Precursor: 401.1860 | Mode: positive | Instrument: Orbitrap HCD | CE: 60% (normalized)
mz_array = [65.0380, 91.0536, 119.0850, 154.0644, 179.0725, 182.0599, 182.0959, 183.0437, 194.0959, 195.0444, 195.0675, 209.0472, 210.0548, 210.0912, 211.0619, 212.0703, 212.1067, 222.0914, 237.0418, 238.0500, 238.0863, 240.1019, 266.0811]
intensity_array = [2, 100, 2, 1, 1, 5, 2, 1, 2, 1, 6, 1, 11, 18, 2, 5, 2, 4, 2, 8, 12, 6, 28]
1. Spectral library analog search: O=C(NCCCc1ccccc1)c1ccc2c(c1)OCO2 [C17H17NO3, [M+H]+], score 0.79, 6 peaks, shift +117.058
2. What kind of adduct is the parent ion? [M+H]+
3. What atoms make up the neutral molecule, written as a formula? C25H24N2O3
4. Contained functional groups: amide; lactam; benzene ring
5. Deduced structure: CCN1C(=O)c2ccccc2Oc2ccc(C(=O)NCC(C)c3ccccc3)cc21
6. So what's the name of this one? 10-ETHYL-11-OXO-N-(2-PHENYLPROPYL)-10,11-DIHYDRODIBENZO[B,F][1,4]OXAZEPINE-8-CARBOXAMIDE
